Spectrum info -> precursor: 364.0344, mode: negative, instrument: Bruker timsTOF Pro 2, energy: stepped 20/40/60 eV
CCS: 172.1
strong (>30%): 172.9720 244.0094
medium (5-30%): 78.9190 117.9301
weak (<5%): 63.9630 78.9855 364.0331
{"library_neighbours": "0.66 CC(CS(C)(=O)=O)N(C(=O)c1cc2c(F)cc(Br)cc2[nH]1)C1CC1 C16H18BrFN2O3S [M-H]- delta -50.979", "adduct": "[M-H]-", "formula": "C12H20BrN3O3S", "precursor_ion": "C12H19BrN3O3S-", "fragments": "244.0094 C8H11BrN3O-, 172.9720 C5H6BrN2-, 78.9855 CH3O2S-, 78.9190 Br-", "diagnostic_ions": "78.9190 = bromide", "groups": "amide; sulfone; pyrazole; aryl bromide", "smiles": "CCc1n[nH]c(C(=O)N(CC)C(C)CS(C)(=O)=O)c1Br"}
